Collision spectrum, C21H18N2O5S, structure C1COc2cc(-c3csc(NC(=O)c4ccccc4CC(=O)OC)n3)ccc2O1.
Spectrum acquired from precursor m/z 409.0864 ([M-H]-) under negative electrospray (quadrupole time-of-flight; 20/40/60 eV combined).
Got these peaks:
|| mass/charge || Height || label ||
|| 117.0369 || 25 ||  ||
|| 146.0249 || 203 || C8H4NO2- ||
|| 150.0013 || 42 ||  ||
|| 162.9856 || 30 ||  ||
|| 177.9969 || 168 ||  ||
|| 185.0355 || 66 ||  ||
|| 204.0116 || 44 || C10H6NO2S- ||
|| 205.9922 || 431 ||  ||
|| 233.0387 || 79 || C11H9N2O2S- ||
|| 234.0240 || 688 ||  ||
|| 261.0669 || 41 ||  ||
|| 288.0536 || 43 ||  ||
|| 289.0615 || 47 ||  ||
|| 293.0391 || 210 || C16H9N2O2S- ||
|| 316.0484 || 44 ||  ||
|| 321.0347 || 237 || C17H9N2O3S- ||
|| 349.0293 || 110 || C18H9N2O4S- ||
|| 375.0981 || 94 ||  ||
|| 377.0600 || 1000 || C20H13N2O4S- ||
|| 409.0865 || 994 || C21H17N2O5S- ||
CCS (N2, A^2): 203.4
